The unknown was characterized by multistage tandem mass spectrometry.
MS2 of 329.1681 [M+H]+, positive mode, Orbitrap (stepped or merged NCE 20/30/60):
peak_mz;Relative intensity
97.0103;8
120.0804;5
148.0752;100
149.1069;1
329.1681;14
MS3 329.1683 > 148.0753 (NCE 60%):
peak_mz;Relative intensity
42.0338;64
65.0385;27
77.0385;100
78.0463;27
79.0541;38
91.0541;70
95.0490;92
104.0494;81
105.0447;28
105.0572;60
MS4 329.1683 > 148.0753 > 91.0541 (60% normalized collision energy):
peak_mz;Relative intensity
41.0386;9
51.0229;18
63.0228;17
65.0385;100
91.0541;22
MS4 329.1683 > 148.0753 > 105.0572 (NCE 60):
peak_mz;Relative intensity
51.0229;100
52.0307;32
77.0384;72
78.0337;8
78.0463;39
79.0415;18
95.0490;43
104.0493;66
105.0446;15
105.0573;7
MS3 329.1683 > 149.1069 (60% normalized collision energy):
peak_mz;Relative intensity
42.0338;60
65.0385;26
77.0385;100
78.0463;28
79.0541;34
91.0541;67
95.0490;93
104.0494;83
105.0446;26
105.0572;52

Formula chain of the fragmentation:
C19H25N2OS+ -(C10H15NS)-> C9H10NO+ -(C2H3NO)-> C7H7+
C19H25N2OS+ -(C10H15NS)-> C9H10NO+ -(C2H3O)-> C7H7N+
C19H25N2OS+ -(C10H12OS)-> C9H13N2+
Anyone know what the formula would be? C19H24N2OS. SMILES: CN(C)c1ccc(C(=O)NCC2(c3cccs3)CCCC2)cc1.
